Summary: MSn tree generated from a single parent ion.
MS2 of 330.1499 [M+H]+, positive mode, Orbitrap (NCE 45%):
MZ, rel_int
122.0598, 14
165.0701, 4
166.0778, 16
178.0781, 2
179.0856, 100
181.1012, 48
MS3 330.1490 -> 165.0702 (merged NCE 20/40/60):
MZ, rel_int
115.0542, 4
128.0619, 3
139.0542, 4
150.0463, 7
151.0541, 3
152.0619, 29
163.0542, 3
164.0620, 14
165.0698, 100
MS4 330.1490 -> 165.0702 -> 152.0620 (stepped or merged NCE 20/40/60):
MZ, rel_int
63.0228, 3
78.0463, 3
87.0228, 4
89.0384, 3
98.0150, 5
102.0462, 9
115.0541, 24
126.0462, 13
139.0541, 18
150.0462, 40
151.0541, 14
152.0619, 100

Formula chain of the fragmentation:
C22H20NO2+ -(C9H11NO2)-> C13H9+ -(CH)-> C12H8+
Question: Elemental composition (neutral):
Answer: C22H19NO2
Question: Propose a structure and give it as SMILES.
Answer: COc1ccc(NC(=O)C2(C)c3ccccc3-c3ccccc32)cc1
